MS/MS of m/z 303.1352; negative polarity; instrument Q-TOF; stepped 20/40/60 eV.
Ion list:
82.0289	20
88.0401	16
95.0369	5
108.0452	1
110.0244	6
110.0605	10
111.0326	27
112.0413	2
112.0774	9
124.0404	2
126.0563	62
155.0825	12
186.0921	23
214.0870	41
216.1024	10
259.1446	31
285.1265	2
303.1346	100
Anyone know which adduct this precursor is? [M-H]-
Candidate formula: C16H20N2O4
How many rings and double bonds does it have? 8
What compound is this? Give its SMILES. CN(CC(=O)O)C(=O)C1CC(=O)N(CCc2ccccc2)C1
